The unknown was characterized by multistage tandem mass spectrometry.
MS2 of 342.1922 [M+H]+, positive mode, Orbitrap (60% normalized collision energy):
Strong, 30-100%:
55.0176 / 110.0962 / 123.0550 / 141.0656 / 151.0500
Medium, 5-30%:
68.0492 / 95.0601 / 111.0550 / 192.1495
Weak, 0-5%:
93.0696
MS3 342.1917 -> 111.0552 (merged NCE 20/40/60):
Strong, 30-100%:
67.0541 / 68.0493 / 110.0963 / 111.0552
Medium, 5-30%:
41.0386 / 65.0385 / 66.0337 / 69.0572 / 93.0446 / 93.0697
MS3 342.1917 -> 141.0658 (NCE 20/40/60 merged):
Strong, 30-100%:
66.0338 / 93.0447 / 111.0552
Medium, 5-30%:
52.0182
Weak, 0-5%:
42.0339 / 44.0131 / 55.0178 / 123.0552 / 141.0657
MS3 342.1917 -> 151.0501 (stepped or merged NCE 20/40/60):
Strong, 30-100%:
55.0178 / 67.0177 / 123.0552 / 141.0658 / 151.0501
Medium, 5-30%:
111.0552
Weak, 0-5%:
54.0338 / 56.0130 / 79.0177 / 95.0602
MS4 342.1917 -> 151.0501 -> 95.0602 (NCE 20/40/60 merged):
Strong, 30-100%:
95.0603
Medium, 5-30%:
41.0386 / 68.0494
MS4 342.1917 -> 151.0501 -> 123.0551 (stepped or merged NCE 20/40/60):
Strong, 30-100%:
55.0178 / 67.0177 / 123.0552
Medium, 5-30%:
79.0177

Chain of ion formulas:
C18H24N5O2+ -(C13H17N3O)-> C5H7N2O+
C18H24N5O2+ -(C11H17N3)-> C7H7N2O2+ -(C2O2)-> C5H7N2+
C18H24N5O2+ -(C11H17N3)-> C7H7N2O2+ -(CO)-> C6H7N2O+
{"formula": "C18H23N5O2", "smiles": "n1(C2CC3CCC(C2)N3C(=O)Cn2cnc(C)cc2=O)cc(C)cn1"}
